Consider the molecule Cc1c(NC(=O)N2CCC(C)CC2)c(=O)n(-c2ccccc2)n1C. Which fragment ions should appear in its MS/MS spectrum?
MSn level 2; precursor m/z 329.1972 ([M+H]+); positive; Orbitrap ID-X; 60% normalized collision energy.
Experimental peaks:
strong (>30%): 56.0492
medium (5-30%): 55.0539 83.0600 83.0851 100.1116 104.0490 111.0548 132.0441 159.0913 202.0974 230.0926
weak (<5%): 145.0757
